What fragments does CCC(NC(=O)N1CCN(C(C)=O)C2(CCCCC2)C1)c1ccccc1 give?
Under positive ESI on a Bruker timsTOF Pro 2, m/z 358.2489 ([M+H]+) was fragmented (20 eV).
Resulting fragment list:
high (above 30% of base peak)	197.165 [C11H21N2O+]
mid (5-30%)	86.061 [C4H8NO+] 103.087 129.066 [C5H9N2O2+] 181.134 [C10H17N2O+] 240.171 [C12H22N3O2+] 358.250 [C21H32N3O2+]
low (below 5%)	87.057 [C3H7N2O+] 91.055 [C7H7+] 112.113 [C7H14N+] 119.086 [C9H11+] 146.093 180.139 [C11H18NO+] 223.145 [C12H19N2O2+]
